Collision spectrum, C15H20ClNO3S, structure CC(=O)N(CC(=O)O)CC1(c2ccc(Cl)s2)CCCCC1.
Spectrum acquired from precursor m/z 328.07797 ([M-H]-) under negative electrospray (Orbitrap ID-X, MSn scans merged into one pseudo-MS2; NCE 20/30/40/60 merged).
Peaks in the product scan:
# LARGE (30-100%)
86.02470 [C3H4NO2-]	104.98052 [C6HS-]	105.98837 [C6H2S-]	133.01182 [C8H5S-]	161.04304 [C10H9S-]	162.05071 [C10H10S-]	177.07420 [C11H13S-]	248.11098 [C14H18NOS-]	286.06714 [C13H17ClNO2S-]	328.07678 [C15H19ClNO3S-]
# MEDIUM (5-30%)
163.05855 [C10H11S-]
# SMALL (0-5%)
72.04535 [C3H6NO-]
